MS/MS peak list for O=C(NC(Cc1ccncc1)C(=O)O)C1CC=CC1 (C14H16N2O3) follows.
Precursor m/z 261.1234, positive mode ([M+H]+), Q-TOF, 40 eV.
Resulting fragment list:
- INTENSE, 30-100%: 150.055 [C8H8NO2+] 104.049 [C7H6N+]
- MODERATE, 5-30%: 106.067 [C7H8N+]
Collision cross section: 187.4
